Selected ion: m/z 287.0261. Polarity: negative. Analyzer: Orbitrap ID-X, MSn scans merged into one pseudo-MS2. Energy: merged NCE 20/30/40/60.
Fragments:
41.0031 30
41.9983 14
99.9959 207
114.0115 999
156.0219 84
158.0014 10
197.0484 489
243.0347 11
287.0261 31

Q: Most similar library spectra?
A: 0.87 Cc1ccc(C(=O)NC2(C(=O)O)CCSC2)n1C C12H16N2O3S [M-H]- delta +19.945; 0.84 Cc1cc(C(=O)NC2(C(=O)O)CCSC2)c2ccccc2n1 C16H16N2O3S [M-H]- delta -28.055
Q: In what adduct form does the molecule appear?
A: [M-H]-
Q: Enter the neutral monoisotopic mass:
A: 288.0335
Q: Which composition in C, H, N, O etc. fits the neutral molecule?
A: C11H13ClN2O3S
Q: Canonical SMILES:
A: c1(C(=O)NC2(C(=O)O)CCSC2)cc(Cl)cn1C
